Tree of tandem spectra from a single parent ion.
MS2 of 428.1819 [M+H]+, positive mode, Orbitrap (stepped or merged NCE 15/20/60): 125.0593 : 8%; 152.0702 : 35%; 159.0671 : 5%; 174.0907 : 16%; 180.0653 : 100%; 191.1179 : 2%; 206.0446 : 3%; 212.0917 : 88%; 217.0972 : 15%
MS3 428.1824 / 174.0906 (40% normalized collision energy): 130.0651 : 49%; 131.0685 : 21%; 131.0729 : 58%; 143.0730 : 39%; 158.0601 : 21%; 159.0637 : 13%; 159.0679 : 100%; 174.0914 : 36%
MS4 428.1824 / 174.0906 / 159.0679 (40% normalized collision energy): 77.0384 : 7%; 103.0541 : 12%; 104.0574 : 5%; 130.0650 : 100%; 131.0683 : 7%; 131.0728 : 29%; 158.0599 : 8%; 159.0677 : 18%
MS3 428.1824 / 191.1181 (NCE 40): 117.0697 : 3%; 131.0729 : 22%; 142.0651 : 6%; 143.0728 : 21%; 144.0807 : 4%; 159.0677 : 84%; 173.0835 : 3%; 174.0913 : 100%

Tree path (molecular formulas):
C22H26N3O6+, minus C11H14N2O5 gives C11H12NO+, minus CH3 gives C10H9NO+
C22H26N3O6+, minus C11H11NO5 gives C11H15N2O+
1. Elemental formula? C22H25N3O6
2. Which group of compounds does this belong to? Benzenoids > Benzene and substituted derivatives > Benzoic acids and derivatives
3. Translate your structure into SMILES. COC(=O)c1cc(OC)c(OC)cc1NC(=O)NCCc1c[nH]c2ccc(OC)cc12
